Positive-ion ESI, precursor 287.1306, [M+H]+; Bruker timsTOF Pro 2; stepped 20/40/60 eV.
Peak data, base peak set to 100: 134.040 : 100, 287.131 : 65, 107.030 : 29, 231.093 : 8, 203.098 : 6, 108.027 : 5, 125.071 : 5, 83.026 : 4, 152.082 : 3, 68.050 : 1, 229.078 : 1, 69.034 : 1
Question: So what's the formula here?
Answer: C15H15FN4O
Question: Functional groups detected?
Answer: tertiary amine; nitrile; benzene ring; pyrrolidine; aryl fluoride
Question: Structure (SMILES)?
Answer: Cc1noc(C2CCN(Cc3cc(C#N)ccc3F)C2)n1
